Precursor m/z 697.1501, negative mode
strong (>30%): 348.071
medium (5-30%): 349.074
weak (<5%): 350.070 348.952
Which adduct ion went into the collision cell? [2M-H]-
Deduce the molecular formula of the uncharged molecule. C17H16FNO4S
Instrument: Bruker timsTOF Pro 2
Which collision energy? 20 eV
CCS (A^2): 244.9
